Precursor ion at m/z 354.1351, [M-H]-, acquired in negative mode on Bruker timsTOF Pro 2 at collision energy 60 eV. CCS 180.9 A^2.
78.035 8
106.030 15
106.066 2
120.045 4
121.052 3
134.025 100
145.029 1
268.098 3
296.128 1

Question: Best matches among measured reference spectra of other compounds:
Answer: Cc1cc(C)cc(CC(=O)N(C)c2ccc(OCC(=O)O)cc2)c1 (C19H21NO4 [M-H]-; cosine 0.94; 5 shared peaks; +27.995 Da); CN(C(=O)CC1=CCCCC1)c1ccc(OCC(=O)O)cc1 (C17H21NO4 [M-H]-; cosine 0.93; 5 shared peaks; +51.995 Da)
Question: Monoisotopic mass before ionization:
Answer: 355.1420
Question: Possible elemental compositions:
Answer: C20H21NO5 (+1.1 ppm), C15H24F3NO3S (-1.5 ppm), C10H23Cl2N9O (+6.0 ppm); 63 CHNOPSFCl formulas within 10 ppm
Question: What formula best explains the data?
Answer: C20H21NO5
Question: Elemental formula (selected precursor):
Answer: C20H20NO5-
Question: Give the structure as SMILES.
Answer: CN(C(=O)Cc1ccc2c(c1)CCCO2)c1ccc(OCC(=O)O)cc1
